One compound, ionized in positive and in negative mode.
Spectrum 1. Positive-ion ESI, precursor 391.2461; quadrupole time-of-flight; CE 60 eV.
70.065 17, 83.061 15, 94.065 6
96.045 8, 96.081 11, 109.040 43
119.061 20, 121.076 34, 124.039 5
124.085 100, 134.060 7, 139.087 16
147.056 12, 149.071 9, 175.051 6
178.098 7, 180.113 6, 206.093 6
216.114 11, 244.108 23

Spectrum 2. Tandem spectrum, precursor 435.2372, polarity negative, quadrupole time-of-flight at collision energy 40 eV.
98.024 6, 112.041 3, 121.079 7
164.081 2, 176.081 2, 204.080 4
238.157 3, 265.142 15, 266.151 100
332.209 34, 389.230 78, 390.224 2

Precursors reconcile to 390.2388 from 391.2461 as [M+H]+; 390.2390 from 435.2372 as [M+HCOO]-.
- Best-fit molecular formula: C19H30N6O3
- Annotate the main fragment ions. from the [M+H]+ precursor, 244.108 C13H14N3O2+; 121.076 C7H9N2+; 119.061 C7H7N2+; 109.040 C5H5N2O+; 70.065 C4H8N+
- What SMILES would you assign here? CN(C)C(=O)CN1CCC(NC(=O)C2CC(=O)N(C)C2c2ccnn2C)CC1
